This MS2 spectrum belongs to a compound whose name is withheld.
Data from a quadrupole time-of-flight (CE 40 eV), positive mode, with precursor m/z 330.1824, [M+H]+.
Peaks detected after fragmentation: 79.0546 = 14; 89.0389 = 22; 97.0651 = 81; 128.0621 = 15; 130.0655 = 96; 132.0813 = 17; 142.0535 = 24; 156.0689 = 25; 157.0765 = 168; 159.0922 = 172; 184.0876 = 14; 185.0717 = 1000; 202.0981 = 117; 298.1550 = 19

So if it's [M+H]+, the molecule itself is 330.1824 - 1.0073 = 329.1751 Da.
34 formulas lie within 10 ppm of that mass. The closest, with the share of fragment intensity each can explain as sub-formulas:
C10H25ClFN7O2 +2.7 ppm, 56%
C9H25FN7O3P +3.3 ppm, 87%
C18H23N3O3 +3.6 ppm, 98%
C10H27N5O5S +5.6 ppm, 66%
C15H25ClFN5 -9.5 ppm, 68%
Fragment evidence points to C18H23N3O3; deviation +3.6 ppm, 9 rings plus double bonds.
Proposed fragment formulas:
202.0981 C11H12N3O+, loss of C7H12O2
185.0717 C11H9N2O+, loss of C7H15NO2
159.0922 C10H11N2+, loss of C8H13NO3
157.0765 C10H9N2+, loss of C8H15NO3
97.0651 C6H9O+, loss of C12H15N3O2
Substructures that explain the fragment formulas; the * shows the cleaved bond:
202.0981 *NC(=O)c1ccc(-n2cccn2)c(C)c1
185.0717 *C(=O)c1ccc(-n2cccn2)c(C)c1
159.0922 *c1ccc(-n2cccn2)c(C)c1
157.0765 *c1ccc(-n2cccn2)c(C)c1
Here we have N-[4-(methoxymethyl)oxan-4-yl]-3-methyl-4-(1H-pyrazol-1-yl)benzamide, C18H23N3O3, whose SMILES is C1(COC)(NC(=O)c2ccc(-n3cccn3)c(C)c2)CCOCC1.
